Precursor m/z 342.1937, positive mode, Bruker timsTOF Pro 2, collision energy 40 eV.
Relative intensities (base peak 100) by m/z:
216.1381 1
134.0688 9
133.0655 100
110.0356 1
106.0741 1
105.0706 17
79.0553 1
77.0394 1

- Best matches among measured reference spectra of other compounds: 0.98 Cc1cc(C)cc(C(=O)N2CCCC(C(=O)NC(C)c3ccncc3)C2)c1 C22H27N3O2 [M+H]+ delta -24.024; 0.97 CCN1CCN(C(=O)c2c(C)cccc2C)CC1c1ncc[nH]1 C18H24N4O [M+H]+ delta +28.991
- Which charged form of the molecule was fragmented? [M+H]+
- Neutral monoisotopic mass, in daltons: 341.1852
- Formula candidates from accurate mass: C15H24FN5O3 (+0.3 ppm), C13H26F3N5S (+0.9 ppm), C16H28N3O3P (-1.2 ppm), C18H23N5O2 (+3.7 ppm), C15H33ClNO3P (-6.5 ppm); 30 CHNOPSFCl formulas within 10 ppm
- Formula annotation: C18H23N5O2
- Compound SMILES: Cc1cccc(C)c1C(=O)N1CCC(n2cnc(C(N)=O)c2N)CC1
